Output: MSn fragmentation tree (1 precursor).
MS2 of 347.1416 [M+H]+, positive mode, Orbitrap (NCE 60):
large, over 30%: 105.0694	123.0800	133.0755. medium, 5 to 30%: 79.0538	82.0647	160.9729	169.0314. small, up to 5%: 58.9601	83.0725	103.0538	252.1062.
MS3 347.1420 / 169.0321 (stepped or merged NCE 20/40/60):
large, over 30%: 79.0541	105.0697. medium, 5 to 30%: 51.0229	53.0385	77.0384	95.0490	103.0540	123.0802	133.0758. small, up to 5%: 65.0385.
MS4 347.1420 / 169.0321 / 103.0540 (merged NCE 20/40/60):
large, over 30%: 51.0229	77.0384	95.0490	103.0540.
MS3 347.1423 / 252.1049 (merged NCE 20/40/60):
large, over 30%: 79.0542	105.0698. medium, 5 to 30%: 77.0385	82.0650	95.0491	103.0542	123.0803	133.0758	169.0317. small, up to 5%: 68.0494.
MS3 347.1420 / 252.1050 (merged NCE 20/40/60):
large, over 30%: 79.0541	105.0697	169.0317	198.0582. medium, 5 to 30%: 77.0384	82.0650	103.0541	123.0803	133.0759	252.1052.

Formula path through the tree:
C18H23N2O3S+, minus C10H14N2O gives C8H9O2S+, minus H2O2S gives C8H7+
C18H23N2O3S+, minus C5H5NO gives C13H18NO2S+
C18H23N2O3S+, minus C5H5NO gives C13H18NO2S+
{"formula": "C18H22N2O3S", "smiles": "Cc1ccc(S(=O)(=O)N2CCCC(Oc3ccncc3)C2)c(C)c1"}
